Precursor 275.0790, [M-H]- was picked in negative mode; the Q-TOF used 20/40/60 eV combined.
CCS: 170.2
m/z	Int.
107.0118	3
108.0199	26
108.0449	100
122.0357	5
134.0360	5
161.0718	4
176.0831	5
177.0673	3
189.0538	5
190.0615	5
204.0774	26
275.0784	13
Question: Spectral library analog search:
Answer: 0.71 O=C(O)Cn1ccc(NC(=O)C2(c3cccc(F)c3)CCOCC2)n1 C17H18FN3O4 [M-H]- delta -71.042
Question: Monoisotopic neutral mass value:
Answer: 276.0859
Question: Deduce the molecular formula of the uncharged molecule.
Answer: C12H12N4O4
Question: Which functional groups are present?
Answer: carboxylic acid; amide; pyrazole
Question: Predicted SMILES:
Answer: O=C(O)Cn1cc(NC(=O)c2cc(C3CC3)on2)cn1
